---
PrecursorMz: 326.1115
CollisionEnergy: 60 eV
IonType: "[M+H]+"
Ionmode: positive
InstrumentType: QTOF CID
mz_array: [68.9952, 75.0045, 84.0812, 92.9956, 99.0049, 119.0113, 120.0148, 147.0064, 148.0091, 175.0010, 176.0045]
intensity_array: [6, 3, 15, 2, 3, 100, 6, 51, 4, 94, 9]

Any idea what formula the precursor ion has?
C15H15F3N3O2+
MS2 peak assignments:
175.0010 C7H2F3O2+, 147.0064 C6H2F3O+, 119.0113 C5H2F3+, 84.0812 C5H10N+
Label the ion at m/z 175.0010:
C7H2F3O2+
Neutral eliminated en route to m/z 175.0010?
C8H13N3
Write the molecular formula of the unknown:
C15H14F3N3O2
Anyone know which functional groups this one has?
amide, phenol, benzene ring, piperidine, pyrazole, aryl fluoride
What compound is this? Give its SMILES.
O=C(c1cc(F)c(F)c(O)c1F)N1CCCC(n2cccn2)C1
Known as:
2,3,6-trifluoro-5-[3-(1H-pyrazol-1-yl)piperidine-1-carbonyl]phenol
